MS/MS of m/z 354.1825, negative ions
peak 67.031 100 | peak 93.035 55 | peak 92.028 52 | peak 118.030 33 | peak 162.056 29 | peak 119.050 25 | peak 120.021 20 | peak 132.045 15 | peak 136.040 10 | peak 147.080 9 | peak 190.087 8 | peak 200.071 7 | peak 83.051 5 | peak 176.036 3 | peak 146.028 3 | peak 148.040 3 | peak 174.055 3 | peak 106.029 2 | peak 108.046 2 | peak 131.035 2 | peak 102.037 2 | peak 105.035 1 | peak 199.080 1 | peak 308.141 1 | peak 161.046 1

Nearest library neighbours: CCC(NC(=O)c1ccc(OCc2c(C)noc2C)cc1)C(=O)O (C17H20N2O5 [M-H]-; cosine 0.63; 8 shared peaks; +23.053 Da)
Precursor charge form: [M-H]-
Neutral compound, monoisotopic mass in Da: 355.1896
Deduce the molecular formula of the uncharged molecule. C20H25N3O3
What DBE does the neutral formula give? 10
Key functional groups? amide, alcohol, benzene ring, pyrazole
Annotation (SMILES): O=C(NC1CC(Cn2cccn2)CC1O)c1ccc(OC2CCC2)cc1
MS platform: Bruker timsTOF Pro 2
Energy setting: 60 eV
CCS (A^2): 199.3
